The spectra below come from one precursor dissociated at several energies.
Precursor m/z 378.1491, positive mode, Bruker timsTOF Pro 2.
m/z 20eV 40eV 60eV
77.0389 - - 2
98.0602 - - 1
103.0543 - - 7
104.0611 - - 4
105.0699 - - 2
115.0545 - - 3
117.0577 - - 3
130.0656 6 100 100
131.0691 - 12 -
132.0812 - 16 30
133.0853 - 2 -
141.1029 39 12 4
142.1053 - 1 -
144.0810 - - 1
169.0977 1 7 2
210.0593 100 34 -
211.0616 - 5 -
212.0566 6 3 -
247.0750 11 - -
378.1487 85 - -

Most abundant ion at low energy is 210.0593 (C10H12NO2S+); at high energy it is 130.0656 (C9H8N+).
- PRECURSOR_TYPE: [M+H]+
- Major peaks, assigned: 210.0593 C10H12NO2S+, 141.1029 C7H13N2O+, 132.0812 C9H10N+, 130.0656 C9H8N+
- Empirical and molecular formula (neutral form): C18H23N3O4S
- SMILES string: CS(=O)(=O)N1Cc2ccccc2CC1C(=O)N1CCN2C(=O)CCC2C1
